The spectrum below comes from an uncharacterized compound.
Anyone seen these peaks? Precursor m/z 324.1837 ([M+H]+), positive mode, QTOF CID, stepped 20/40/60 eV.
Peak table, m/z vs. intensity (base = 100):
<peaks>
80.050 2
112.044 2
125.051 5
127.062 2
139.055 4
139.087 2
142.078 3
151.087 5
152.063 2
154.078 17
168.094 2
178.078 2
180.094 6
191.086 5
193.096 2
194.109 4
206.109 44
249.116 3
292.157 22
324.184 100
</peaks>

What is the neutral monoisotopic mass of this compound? 323.1758. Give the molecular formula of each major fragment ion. 292.157 C14H19FN5O+; 206.109 C11H13FN3+; 154.078 C7H9FN3+. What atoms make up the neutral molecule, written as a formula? C15H22FN5O2. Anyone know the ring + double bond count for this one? 7. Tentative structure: CCc1ncnc(N2CCC3C(C2)NC(=O)N3CCOC)c1F.
